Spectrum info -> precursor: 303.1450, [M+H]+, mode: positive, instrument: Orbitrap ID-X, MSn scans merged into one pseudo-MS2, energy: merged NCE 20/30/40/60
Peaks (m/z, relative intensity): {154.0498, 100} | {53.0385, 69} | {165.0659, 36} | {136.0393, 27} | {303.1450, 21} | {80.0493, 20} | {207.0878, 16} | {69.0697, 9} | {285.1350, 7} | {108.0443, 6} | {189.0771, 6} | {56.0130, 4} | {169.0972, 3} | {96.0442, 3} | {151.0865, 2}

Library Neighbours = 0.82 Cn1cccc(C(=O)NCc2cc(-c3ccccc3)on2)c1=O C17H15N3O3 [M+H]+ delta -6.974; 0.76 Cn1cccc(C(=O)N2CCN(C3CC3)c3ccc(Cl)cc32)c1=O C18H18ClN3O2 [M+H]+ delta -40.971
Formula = C15H18N4O3
Neutral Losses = H2O (water) to 285.1350
Class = Organic acids and derivatives > Carboxylic acids and derivatives > Carboxylic acid derivatives
Smiles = O=C(NCc1noc(C2CCCC2)n1)c1coc(C2CC2)n1
